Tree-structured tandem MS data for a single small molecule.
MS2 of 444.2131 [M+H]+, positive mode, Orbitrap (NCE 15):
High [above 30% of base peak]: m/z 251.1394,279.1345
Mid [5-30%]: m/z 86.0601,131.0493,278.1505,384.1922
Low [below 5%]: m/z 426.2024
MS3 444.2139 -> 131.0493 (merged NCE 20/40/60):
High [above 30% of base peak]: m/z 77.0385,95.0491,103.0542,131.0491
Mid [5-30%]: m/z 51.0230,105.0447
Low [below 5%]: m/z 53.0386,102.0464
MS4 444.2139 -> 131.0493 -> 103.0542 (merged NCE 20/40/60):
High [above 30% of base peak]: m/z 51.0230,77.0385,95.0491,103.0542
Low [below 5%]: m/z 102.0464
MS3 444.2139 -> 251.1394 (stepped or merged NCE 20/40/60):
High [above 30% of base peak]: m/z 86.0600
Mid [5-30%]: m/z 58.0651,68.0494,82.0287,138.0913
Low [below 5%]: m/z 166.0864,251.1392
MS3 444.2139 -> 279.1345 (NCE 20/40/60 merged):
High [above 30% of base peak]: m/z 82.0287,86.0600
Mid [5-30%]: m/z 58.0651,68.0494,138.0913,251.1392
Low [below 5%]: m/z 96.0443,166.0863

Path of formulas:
C23H30N3O6+ -(C14H23N3O5)-> C9H7O+ -(CO)-> C8H7+
C23H30N3O6+ -(C10H11NO3)-> C13H19N2O3+
C23H30N3O6+ -(C9H11NO2)-> C14H19N2O4+
Which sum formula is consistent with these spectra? C23H29N3O6. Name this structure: VHL Ligand 8. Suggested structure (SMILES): Cc1cc(C(C(=O)N2CC(O)CC2C(=O)NC(CC(=O)O)c2ccccc2)C(C)C)on1.
